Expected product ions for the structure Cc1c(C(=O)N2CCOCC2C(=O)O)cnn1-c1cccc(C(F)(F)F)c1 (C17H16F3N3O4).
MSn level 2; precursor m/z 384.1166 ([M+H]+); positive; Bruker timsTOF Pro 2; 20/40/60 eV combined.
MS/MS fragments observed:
| m/z | rel. int. | Annotation |
| :--- | :--- | :--- |
| 86.0612 | 2 | C4H8NO+ |
| 145.0266 | 6 | C7H4F3+ |
| 186.0532 | 12 |  |
| 198.0536 | 3 |  |
| 205.0576 | 2 | C11H7F2N2+ |
| 227.0800 | 3 | C11H10F3N2+ |
| 253.0589 | 100 | C12H8F3N2O+ |
| 271.0703 | 3 | C14H11N2O4+ |
| 384.1172 | 43 | C17H17F3N3O4+ |
Collision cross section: 190.3
